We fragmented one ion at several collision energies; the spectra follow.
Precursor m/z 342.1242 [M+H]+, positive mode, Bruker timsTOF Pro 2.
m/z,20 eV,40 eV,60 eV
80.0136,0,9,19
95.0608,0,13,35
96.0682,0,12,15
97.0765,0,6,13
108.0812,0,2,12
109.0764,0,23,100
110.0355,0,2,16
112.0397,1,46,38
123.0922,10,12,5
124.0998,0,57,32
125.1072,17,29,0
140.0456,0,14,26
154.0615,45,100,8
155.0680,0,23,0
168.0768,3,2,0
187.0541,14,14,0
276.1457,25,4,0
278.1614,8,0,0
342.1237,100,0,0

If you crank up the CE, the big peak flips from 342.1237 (C13H20N5O4S+) to 109.0764 (C6H9N2+).
{"fragments": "187.0541 C7H11N2O2S+; 154.0615 C6H8N3O2+; 140.0456 C5H6N3O2+; 125.1072 C7H13N2+; 124.0998 C7H12N2+; 123.0922 C7H11N2+; 110.0355 C4H4N3O+; 109.0764 C6H9N2+", "formula": "C13H19N5O4S", "smiles": "CCn1nc(C)c(S(=O)(=O)Nc2cc(C(=O)OC)n(C)n2)c1C", "name": "methyl 3-(1-ethyl-3,5-dimethyl-1H-pyrazole-4-sulfonamido)-1-methyl-1H-pyrazole-5-carboxylate"}
